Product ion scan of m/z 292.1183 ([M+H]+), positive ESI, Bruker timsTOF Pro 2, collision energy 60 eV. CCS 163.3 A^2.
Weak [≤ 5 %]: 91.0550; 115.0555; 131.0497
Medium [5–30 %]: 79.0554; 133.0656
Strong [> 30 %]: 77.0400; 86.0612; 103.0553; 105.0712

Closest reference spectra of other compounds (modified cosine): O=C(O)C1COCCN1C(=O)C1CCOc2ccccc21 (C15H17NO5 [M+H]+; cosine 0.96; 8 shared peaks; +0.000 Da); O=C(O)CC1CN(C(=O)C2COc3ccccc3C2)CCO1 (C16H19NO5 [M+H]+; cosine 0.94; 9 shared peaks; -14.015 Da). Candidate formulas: C8H17N7O3S (-1.2 ppm), C15H17NO5 (+1.2 ppm), C13H22FNOS2 (-5.7 ppm), C14H18N3O2P (-9.1 ppm), C19H17NS (+9.8 ppm); 27 CHNOPSFCl formulas within 10 ppm. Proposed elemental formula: C15H17NO5. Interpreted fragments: 133.0656 C9H9O+; 115.0555 C9H7+; 105.0712 C8H9+; 103.0553 C8H7+; 91.0550 C7H7+; 86.0612 C4H8NO+; 79.0554 C6H7+; 77.0400 C6H5+. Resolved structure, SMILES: C(=O)(C1COc2ccccc2C1)N1CCOCC1C(=O)O.
